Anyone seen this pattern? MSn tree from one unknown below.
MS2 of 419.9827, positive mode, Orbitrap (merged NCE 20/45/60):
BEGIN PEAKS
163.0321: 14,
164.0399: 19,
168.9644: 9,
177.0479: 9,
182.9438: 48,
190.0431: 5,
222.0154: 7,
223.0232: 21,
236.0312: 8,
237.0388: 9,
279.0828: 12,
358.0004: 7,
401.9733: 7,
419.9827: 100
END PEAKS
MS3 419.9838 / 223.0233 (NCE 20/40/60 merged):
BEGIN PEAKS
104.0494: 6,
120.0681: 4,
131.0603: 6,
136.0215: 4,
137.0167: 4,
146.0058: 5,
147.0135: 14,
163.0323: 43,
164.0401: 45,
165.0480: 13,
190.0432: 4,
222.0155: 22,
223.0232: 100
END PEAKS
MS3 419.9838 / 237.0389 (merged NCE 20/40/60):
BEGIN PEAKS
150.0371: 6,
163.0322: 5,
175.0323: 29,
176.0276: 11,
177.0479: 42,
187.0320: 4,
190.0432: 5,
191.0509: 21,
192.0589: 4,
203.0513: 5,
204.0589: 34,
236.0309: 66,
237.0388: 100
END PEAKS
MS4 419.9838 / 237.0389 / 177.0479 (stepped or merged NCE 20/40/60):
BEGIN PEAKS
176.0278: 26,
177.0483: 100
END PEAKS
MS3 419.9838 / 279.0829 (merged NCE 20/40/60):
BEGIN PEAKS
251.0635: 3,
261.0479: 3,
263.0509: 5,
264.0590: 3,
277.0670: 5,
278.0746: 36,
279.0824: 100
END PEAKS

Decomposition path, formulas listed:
C17H15BrN3OS2+, minus C8H6BrO gives C9H9N3S2+
C17H15BrN3OS2+, minus C7H4BrO gives C10H11N3S2+, minus CH2NS gives C9H9N2S+
1. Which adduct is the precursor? [M+H]+
2. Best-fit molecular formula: C17H14BrN3OS2
3. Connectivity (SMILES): Nc1nc(SCC(=O)c2ccc(Br)cc2)nc2sc3c(c12)CCC3
